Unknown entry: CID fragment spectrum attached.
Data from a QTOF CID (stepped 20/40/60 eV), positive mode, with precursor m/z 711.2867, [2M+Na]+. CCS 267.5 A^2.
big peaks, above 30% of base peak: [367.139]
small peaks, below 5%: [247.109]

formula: C17H20N4O4
smiles: CCc1nc(C2(NC(=O)c3ccc(C(=O)O)c(C)n3)CCCC2)no1
